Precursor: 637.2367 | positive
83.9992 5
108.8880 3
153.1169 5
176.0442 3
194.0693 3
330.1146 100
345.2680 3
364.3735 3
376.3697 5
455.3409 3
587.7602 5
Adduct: [2M+Na]+
Formula: C16H21NO3S
Smiles: C1C(C)Cc2ccccc2N1C(=O)CC1CCS(=O)(=O)C1
Name: 3-[2-(3-methyl-1,2,3,4-tetrahydroquinolin-1-yl)-2-oxoethyl]-1lambda6-thiolane-1,1-dione
Instrument: Bruker timsTOF Pro 2
Collision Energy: 60 eV
Ccs: 243.9
